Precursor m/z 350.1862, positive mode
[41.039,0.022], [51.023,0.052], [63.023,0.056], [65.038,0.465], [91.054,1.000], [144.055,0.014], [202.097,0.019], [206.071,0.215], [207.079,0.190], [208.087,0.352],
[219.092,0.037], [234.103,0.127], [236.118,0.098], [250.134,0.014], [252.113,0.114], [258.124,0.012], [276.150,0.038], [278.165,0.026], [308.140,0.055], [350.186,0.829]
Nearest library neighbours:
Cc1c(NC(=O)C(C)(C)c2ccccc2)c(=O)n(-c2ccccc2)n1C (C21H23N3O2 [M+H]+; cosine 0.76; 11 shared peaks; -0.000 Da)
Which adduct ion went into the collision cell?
[M+H]+
Neutral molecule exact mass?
349.1790
Identify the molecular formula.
C21H23N3O2
Neutral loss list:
C3H6 (propene) to 308.140
Determine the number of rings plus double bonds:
12
Which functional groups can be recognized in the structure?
ester, benzene ring, pyrimidine
Best-matching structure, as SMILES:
CCOC(=O)c1nc(N(Cc2ccccc2)C(C)C)c2ccccc2n1
Which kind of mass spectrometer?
Orbitrap ID-X, MSn scans merged into one pseudo-MS2
Energy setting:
merged NCE 20/40/45/60
